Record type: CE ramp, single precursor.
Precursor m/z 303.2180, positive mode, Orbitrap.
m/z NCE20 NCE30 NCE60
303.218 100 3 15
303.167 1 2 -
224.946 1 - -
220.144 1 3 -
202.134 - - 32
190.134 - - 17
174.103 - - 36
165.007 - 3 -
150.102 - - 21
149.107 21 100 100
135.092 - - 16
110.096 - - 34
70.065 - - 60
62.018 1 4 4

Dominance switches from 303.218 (C17H27N4O+) to 149.107 (C9H13N2+) across the collision energy range.
ADDUCT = [M+H]+
FORMULA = C17H26N4O
SMILES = c1nc2c(c(NC3CCN(C4CCOCC4)C3)n1)CCCC2
